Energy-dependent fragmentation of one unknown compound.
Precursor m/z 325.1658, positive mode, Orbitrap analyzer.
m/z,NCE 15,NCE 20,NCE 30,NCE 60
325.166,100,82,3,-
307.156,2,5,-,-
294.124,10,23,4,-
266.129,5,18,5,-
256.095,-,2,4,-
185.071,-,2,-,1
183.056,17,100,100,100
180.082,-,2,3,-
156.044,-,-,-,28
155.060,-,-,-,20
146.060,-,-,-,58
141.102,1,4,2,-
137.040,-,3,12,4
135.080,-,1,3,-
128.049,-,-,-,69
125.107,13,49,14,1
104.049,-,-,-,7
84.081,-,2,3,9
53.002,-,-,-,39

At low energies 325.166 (C18H21N4O2+) dominates the spectrum; 183.056 (C11H7N2O+) does so at high energies.
Precursor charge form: [M+H]+. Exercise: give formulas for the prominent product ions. 294.124 C17H16N3O2+, 266.129 C16H16N3O+, 183.056 C11H7N2O+, 155.060 C10H7N2+, 125.107 C7H13N2+, 53.002 C3HO+. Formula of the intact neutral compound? C18H20N4O2. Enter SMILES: C1CC(C(=O)NC)CN(C(=O)c2cncnc2-c2ccccc2)C1.
